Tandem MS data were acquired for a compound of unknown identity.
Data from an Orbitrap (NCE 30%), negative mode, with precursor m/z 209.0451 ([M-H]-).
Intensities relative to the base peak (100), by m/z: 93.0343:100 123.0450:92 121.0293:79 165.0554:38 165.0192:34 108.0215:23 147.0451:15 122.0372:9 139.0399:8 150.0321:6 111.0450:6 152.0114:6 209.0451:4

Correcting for [M-H]-, the parent compound comes out at 209.0451 + 1.0073 = 210.0524 Da.
Entry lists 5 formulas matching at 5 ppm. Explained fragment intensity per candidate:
C8H12F2O2S -1.1 ppm, 77%
C10H10O5 -2.1 ppm, 100%
C11H11FOS +4.3 ppm, 24%
Under C10H10O5, m/z 147.0451 reads as C9H7O2-; under C8H12F2O2S it has no valid formula.
Best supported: C10H10O5, mass error -2.1 ppm, RDBE 6.
Which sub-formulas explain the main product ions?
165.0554 C9H9O3-, loss of carbon dioxide (CO2)
165.0192 C8H5O4-, loss of C2H4O
147.0451 C9H7O2-, loss of CH2O3
123.0450 C7H7O2-, loss of C3H2O3
121.0293 C7H5O2-, loss of C3H4O3
108.0215 C6H4O2-, loss of C4H5O3
93.0343 C6H5O-, loss of C4H4O4
Explained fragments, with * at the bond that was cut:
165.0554 *c1c(O)ccc(O)c1C(O)C(*)C
165.0192 *C(=O)c1c(O)ccc(O)c1C(*)O
108.0215 *c1c(O)ccc(O)c1*
Result: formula C10H10O5, SMILES CC1OC(=O)c2c(O)ccc(O)c2C1O
Which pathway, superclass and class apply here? Shikimates and Phenylpropanoids > Coumarins > Isocoumarins
Producer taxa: Paraconiothyrium sporulosum
